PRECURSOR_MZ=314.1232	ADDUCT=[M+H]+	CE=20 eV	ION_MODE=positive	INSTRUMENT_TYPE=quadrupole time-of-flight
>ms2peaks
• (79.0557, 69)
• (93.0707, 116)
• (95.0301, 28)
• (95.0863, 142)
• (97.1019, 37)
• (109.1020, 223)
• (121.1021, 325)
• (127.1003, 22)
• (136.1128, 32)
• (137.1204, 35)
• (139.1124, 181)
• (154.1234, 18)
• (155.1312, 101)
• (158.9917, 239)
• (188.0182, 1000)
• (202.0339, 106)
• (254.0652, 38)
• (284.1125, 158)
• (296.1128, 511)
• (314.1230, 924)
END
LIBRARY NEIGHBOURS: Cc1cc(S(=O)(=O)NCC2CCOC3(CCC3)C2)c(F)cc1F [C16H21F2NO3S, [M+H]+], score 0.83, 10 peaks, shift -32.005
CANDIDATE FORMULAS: C15H20FNO3S (+3.6 ppm), C12H25Cl2N3S (+4.1 ppm), C18H19NO2S (+7.3 ppm), C8H21ClN7O2P (-7.5 ppm); 36 CHNOPSFCl formulas within 10 ppm
FORMULA: C15H20FNO3S
FRAGMENTS: 296.1128 C15H19FNO2S+, 284.1125 C14H19FNO2S+, 202.0339 C8H9FNO2S+, 188.0182 C7H7FNO2S+, 158.9917 C6H4FO2S+, 139.1124 C9H15O+, 109.1020 C8H13+, 95.0863 C7H11+
SMILES: O=S(=O)(c1cccc(F)c1)N1CCC(C2CCCO2)CC1
NAME: 1-(3-fluorobenzenesulfonyl)-4-(oxolan-2-yl)piperidine
